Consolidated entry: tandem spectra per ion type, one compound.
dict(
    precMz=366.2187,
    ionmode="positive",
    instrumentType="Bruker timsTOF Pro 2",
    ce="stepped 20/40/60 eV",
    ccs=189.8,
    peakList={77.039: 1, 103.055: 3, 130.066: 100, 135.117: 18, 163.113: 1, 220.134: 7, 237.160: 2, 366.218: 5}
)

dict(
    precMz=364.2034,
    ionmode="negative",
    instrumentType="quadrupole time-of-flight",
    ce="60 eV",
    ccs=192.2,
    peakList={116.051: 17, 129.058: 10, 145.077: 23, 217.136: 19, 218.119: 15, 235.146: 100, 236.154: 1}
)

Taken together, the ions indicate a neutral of 365.2114 from 366.2187 as [M+H]+; 365.2107 from 364.2034 as [M-H]-.
FORMULA: C22H27N3O2
FRAGMENTS: from the [M+H]+ precursor, 220.134 C13H18NO2+; 135.117 C10H15+; 130.066 C9H8N+
SMILES: c1ccc2cc(CNC(=O)CNC(=O)C34CC5CC(CC(C5)C3)C4)[nH]c2c1
